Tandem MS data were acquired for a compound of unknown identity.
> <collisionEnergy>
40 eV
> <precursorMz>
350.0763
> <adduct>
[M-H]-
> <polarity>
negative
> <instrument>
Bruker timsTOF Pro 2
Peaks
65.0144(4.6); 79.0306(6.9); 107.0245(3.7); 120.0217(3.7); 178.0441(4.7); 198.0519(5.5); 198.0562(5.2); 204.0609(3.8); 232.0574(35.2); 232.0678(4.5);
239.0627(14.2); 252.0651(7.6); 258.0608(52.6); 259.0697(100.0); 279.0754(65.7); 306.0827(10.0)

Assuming [M-H]-, subtracting the adduct gives 350.0763 + 1.0073 = 351.0836 Da for the neutral.
106 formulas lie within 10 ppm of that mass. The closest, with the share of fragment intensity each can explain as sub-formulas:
C11H18N3O8P +1.2 ppm, 100%
C16H12F3N3O3 +1.4 ppm, 100%
C9H20F2N3O5PS +1.8 ppm, 99%
C14H9N9O3 +2.1 ppm, 100%
C10H14FN5O8 +2.7 ppm, 100%
No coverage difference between C16H12F3N3O3 and C14H9N9O3 was observed; formula = C16H12F3N3O3 (+1.4 ppm, RDBE 11).
Explaining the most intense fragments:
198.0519 C10H7F3N-, loss of C6H4N2O3
107.0245 C5H3N2O-, loss of C11H8F3NO2
79.0306 C4H3N2-, loss of C12H8F3NO3
Verdict: 5-[6-(trifluoromethyl)-1,2,3,4-tetrahydroisoquinoline-2-carbonyl]pyrazine-2-carboxylic acid, formula C16H12F3N3O3, SMILES O=C(O)c1cnc(C(=O)N2CCc3cc(C(F)(F)F)ccc3C2)cn1.
